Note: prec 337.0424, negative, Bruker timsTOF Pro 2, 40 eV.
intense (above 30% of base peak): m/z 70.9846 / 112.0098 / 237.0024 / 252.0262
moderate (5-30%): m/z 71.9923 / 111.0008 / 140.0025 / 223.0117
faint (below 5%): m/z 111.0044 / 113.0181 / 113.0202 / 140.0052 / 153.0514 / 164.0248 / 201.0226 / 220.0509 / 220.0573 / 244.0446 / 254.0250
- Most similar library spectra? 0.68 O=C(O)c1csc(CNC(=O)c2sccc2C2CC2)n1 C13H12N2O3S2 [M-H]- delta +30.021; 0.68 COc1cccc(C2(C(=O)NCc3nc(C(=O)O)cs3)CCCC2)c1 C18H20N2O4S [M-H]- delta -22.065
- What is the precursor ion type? [M-H]-
- Formulas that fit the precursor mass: C11H16FN2O5PS (-1.4 ppm), C15H15ClN2O3S (+1.4 ppm), C12H22Cl2F2S2 (-3.3 ppm); 125 CHNOPSFCl formulas within 10 ppm
- Identify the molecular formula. C15H15ClN2O3S
- Main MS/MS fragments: 140.0052 C5H4N2OS-, 113.0181 C4H5N2S-, 112.0098 C4H4N2S-, 111.0008 C6H4Cl-
- Predicted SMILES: CC(C)(C(=O)NCc1nc(C(=O)O)cs1)c1ccc(Cl)cc1
- Name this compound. 2-{[2-(4-chlorophenyl)-2-methylpropanamido]methyl}-1,3-thiazole-4-carboxylic acid
